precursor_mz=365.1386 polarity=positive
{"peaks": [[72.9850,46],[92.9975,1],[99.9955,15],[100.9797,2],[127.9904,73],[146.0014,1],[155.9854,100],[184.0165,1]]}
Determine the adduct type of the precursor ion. [M+H]+. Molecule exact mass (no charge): 364.1302. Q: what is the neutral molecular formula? C17H21ClN4O3. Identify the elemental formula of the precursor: C17H22ClN4O3+. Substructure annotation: amide, pyridine, aryl chloride. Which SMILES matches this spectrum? CCOc1ncc(C(=O)NC(c2nc(C3CC3)no2)C(C)C)cc1Cl. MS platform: Bruker timsTOF Pro 2. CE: 60 eV. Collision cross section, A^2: 192.1.
